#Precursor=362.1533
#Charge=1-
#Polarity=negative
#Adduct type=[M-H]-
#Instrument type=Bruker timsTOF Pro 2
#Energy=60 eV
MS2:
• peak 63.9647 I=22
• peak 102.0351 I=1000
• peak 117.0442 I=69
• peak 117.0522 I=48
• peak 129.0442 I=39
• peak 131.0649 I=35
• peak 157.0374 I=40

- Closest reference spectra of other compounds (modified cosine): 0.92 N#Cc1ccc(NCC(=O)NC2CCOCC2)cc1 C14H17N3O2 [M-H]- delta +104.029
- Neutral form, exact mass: 363.1617
- Which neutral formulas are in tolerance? C18H25N3O3S (-3.0 ppm), C16H24F3N3OS (+3.7 ppm), C13H22F5N3O3 (+6.7 ppm), C16H30NO4PS (-7.5 ppm), C14H24F2N5O2P (-8.2 ppm); 69 CHNOPSFCl formulas within 10 ppm
- Which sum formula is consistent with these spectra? C18H25N3O3S
- Compound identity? 2-[N-(3-cyanophenyl)methanesulfonamido]-N-cyclooctylacetamide
- Top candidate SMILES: CS(=O)(=O)N(CC(=O)NC1CCCCCCC1)c1cccc(C#N)c1
